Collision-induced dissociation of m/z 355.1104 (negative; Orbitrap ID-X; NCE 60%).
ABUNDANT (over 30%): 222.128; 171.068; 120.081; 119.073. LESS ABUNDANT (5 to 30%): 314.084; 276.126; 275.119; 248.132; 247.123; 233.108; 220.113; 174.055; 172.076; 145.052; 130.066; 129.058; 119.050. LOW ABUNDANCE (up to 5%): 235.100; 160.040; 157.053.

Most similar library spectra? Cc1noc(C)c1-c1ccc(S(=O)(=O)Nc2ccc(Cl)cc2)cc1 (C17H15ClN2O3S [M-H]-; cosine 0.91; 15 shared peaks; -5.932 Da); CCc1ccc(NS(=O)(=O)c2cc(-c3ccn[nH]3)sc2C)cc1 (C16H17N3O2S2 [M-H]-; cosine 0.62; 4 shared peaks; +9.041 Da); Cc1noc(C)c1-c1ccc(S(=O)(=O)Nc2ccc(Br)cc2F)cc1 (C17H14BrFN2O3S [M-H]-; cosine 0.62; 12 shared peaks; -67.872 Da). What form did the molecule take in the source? [M-H]-. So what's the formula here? C19H20N2O3S. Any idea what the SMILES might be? Cc1cc(C)cc(NS(=O)(=O)c2ccc(-c3c(C)noc3C)cc2)c1. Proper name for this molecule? 4-(3,5-DIMETHYL-1,2-OXAZOL-4-YL)-N-(3,5-DIMETHYLPHENYL)BENZENE-1-SULFONAMIDE.
